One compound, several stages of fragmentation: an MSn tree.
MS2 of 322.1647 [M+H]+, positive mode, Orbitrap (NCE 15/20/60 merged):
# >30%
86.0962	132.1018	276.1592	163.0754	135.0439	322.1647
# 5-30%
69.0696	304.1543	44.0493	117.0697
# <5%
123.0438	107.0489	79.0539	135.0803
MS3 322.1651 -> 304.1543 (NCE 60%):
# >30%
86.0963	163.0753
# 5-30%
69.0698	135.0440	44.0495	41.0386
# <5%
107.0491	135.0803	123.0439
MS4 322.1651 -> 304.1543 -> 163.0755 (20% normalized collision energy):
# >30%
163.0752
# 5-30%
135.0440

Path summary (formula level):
C17H24NO5+ -(H2O)-> C17H22NO4+ -(C7H11NO2)-> C10H11O2+
1. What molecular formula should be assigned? C17H23NO5
2. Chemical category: Carboxylic acids and derivatives
3. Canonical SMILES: CCC(C)C(NC(=O)Cc1ccc2c(c1)OCCCO2)C(=O)O
